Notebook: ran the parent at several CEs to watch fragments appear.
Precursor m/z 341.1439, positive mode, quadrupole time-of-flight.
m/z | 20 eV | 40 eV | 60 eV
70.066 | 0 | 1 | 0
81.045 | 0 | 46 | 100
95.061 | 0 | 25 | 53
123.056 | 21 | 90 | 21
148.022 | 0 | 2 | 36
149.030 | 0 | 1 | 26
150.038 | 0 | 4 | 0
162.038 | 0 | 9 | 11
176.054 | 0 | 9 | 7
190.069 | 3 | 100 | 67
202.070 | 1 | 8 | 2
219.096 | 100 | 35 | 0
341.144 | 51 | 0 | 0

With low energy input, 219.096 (C12H15N2S+) is the prominent product ion; with high energy input, 81.045 (C4H5N2+) is.
1. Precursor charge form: [M+H]+
2. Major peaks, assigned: 219.096 C12H15N2S+; 190.069 C11H12NS+; 162.038 C9H8NS+; 149.030 C8H7NS+; 148.022 C8H6NS+; 123.056 C6H7N2O+; 95.061 C5H7N2+; 81.045 C4H5N2+
3. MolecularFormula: C18H20N4OS
4. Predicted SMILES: O=C(CCc1c[nH]cn1)N1CCCC(c2nc3ccccc3s2)C1
